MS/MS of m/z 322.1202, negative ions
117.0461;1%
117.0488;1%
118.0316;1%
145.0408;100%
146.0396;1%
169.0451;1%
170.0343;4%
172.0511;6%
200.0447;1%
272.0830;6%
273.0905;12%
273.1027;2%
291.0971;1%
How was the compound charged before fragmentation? [M-H]-
What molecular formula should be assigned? C18H17N3O3
Contained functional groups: amide; methoxy; benzene ring; pyrimidine
What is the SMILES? COCc1cccc(C(=O)NCc2nc3ccccc3c(=O)[nH]2)c1
State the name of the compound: 3-(methoxymethyl)-N-[(4-oxo-3,4-dihydroquinazolin-2-yl)methyl]benzamide
Instrument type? Bruker timsTOF Pro 2
Collision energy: 60 eV
Collision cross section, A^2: 182.0
